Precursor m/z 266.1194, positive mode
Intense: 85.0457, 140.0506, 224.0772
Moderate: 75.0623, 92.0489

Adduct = [M+H-CH3OH]+
Candidate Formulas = C12H21F2NO5 (-1.5 ppm), C10H24ClN5OS (-2.3 ppm), C15H20FNO4 (+2.4 ppm), C8H23N7OS2 (-7.4 ppm); 25 CHNOPSFCl formulas within 10 ppm
Formula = C15H20FNO4
Fragments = 140.0506 C7H7FNO+; 92.0489 C6H6N+; 85.0457 C5H6F+
Rdbe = 6
Smiles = COC(=O)CCC(=O)N(c1ccc(OC)c(F)c1)C(C)C
Instrument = Bruker timsTOF Pro 2
Collision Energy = 40 eV
Ccs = 159.2
